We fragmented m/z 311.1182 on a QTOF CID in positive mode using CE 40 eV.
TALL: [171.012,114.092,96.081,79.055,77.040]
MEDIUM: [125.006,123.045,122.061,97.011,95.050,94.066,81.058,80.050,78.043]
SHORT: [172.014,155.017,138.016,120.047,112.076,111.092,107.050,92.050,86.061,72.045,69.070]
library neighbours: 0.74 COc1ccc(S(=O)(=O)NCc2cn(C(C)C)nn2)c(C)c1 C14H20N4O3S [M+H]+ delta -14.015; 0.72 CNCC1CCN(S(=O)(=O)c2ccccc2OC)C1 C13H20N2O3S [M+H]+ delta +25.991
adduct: [M+H]+
neutral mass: 310.1100
formula: C13H18N4O3S
fragments: 171.012 C7H7O3S+, 155.017 C7H7O2S+, 125.006 C6H5OS+, 97.011 C5H5S+, 95.050 C6H7O+, 79.055 C6H7+, 77.040 C6H5+
diagnostic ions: 77.040 = phenyl
smiles: n1(CCC)cc(CNS(=O)(=O)c2ccccc2OC)nn1
